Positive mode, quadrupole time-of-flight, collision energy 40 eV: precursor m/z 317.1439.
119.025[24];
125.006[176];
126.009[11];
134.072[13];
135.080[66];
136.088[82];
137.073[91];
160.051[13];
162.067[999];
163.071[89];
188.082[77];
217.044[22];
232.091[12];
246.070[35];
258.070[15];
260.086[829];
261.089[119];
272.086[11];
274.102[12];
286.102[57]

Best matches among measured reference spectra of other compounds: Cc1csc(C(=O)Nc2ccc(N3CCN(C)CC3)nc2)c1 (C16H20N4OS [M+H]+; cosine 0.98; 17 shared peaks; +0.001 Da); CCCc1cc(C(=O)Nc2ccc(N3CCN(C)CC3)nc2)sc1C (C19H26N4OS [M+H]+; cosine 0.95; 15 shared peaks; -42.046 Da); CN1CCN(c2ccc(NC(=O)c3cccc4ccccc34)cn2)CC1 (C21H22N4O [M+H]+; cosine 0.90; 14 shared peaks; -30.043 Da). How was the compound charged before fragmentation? [M+H]+. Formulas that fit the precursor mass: C16H20N4OS (+2.7 ppm), C12H25FO6S (+3.3 ppm), C10H25ClN4O3S (+9.6 ppm); 42 CHNOPSFCl formulas within 10 ppm. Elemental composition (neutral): C16H20N4OS. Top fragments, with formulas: 260.086 C13H14N3OS+, 188.082 C10H10N3O+, 162.067 C8H8N3O+, 136.088 C7H10N3+, 125.006 C6H5OS+. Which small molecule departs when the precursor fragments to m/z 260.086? C3H7N. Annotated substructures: amide, tertiary amine, pyridine, piperazine, thiophene. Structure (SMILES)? Cc1ccsc1C(=O)Nc1ccc(N2CCN(C)CC2)nc1. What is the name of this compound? 3-methyl-N-[6-(4-methylpiperazin-1-yl)pyridin-3-yl]thiophene-2-carboxamide.
